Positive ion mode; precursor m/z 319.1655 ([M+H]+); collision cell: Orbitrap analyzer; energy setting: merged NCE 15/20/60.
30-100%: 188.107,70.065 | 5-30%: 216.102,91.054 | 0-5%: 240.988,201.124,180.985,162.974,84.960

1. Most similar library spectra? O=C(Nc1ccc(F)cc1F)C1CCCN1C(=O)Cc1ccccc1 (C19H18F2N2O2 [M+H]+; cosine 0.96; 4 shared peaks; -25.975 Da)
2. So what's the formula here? C17H22N2O4
3. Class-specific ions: 91.054 = benzyl/tropylium; 70.065 = pyrrolinium (proline/pyrrolidine immonium)
4. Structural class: Carboxylic acids and derivatives / Amino acids, peptides, and analogues
5. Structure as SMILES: CCOC(=O)CNC(=O)C1CCCN1C(=O)Cc1ccccc1
6. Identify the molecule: Noopept
